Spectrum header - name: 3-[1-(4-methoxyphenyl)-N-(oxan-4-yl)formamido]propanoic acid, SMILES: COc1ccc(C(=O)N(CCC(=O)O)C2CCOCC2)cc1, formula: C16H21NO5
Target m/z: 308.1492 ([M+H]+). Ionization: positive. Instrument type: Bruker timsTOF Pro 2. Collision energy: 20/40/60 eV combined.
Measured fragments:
m/z,relative abundance
77.0389,150
92.0263,59
107.0500,82
135.0450,1000
